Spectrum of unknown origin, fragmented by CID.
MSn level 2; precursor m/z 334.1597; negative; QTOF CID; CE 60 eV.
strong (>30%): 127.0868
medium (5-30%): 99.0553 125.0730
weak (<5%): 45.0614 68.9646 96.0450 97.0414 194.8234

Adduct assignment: [M-H]-. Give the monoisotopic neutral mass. 335.1667. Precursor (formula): C17H24N3O2S-. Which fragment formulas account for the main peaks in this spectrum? 127.0868 C6H11N2O-; 125.0730 C6H9N2O-; 99.0553 C4H7N2O-; 97.0414 C4H5N2O-; 96.0450 C5H6NO-. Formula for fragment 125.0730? C6H9N2O-. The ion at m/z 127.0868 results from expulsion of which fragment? C11H13NOS. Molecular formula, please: C17H25N3O2S. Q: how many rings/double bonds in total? 7. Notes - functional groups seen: amide, urea, pyrrolidine, thiophene. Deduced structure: CNC(=O)C1CCCN1C(=O)NCc1cc2c(s1)CCCCC2. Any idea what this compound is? N1-({4H,5H,6H,7H,8H-cyclohepta[b]thiophen-2-yl}methyl)-N2-methylpyrrolidine-1,2-dicarboxamide.
